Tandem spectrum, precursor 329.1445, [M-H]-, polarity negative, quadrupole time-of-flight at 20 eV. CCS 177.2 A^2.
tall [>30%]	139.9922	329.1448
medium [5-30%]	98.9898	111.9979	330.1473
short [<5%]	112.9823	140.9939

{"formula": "C17H22N4OS", "smiles": "CCC(c1ccccc1)C1CCCN1C(=O)CSc1nnc[nH]1"}
